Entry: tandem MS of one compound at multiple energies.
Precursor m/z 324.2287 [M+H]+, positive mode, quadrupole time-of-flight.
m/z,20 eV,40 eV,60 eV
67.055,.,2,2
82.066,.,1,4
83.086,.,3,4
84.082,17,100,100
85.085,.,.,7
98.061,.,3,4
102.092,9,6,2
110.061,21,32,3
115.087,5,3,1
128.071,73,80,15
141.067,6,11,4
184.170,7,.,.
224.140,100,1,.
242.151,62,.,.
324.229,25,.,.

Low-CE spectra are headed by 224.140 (C11H18N3O2+); high-CE spectra are headed by 84.082 (C5H10N+).
fragments: 242.151 C11H20N3O3+, 224.140 C11H18N3O2+, 141.067 C6H9N2O2+, 128.071 C6H10NO2+, 110.061 C6H8NO+, 84.082 C5H10N+
formula: C17H29N3O3
smiles: O=C1CC(CNC(=O)N2CCC(OC3CCCCC3)CC2)CN1
